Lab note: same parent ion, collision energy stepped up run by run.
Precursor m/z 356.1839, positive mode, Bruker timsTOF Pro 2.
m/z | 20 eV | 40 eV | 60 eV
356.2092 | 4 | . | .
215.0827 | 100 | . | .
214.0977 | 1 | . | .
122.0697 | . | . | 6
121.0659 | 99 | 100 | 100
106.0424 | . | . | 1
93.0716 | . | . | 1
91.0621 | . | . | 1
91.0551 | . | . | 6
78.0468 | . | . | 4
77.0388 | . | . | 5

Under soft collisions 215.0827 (C12H11N2O2+) leads; under hard collisions 121.0659 (C8H9O+) leads.
adduct: [M+H]+
fragments: 215.0827 C12H11N2O2+; 121.0659 C8H9O+
formula: C17H21N7O2
smiles: CCCC(NC(=O)c1cnn(Cc2ccc(OC)cc2)c1)c1nnn[nH]1
